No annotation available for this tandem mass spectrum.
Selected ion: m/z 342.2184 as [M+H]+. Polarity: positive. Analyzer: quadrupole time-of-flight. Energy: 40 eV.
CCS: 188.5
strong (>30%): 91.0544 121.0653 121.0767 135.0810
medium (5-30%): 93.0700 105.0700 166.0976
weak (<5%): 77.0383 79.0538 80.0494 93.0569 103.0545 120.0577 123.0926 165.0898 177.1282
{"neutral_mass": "341.2103", "fragments": "166.0976 C8H12N3O+; 121.0767 C7H9N2+; 121.0653 C8H9O+; 105.0700 C8H9+; 93.0700 C7H9+; 91.0544 C7H7+; 80.0494 C5H6N+", "formula": "C20H27N3O2", "rdbe": "9", "groups": "methoxy, urea, benzene ring, pyridine", "smiles": "COc1ccccc1C(NC(=O)N(C)Cc1ccncc1)C(C)(C)C"}
